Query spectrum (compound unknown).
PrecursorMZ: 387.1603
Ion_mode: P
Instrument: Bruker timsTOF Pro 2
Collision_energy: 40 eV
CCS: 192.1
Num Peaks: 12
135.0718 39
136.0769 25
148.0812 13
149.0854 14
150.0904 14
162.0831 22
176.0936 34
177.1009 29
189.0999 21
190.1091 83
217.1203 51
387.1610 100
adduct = [M+H]+
neutral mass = 386.1525
precursor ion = C18H23N6O2S+
formula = C18H22N6O2S
rdbe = 11
groups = aniline nitrogen, sulfonamide, benzene ring, piperazine
smiles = S(=O)(=O)(c1cc(C)ccc1C)N1CCN(c2ccc3nc(C)nn3n2)CC1
